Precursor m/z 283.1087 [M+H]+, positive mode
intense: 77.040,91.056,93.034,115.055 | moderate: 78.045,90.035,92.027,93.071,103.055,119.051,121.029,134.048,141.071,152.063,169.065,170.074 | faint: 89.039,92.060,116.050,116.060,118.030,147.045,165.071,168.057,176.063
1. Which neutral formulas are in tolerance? C10H20Cl2N4O (0.0 ppm), C13H21ClF2S (-2.2 ppm), C16H14N2O3 (+3.5 ppm), C11H20FO5P (-6.4 ppm); 32 CHNOPSFCl formulas within 10 ppm
2. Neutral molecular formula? C16H14N2O3
3. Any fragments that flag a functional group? 77.040 = phenyl
4. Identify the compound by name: 2-[3-(2-phenoxyethoxy)phenyl]-1,3,4-oxadiazole
5. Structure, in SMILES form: c1ccc(OCCOc2cccc(-c3nnco3)c2)cc1
6. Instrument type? Bruker timsTOF Pro 2
7. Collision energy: 60 eV
